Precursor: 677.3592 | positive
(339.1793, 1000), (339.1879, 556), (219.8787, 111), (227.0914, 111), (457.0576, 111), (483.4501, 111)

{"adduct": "[2M+H]+", "neutral_mass": "338.1776", "formula": "C16H26N4O2S", "rdbe": "6", "instrument": "Bruker timsTOF Pro 2", "collision_energy": "20 eV", "ccs": "253.2"}
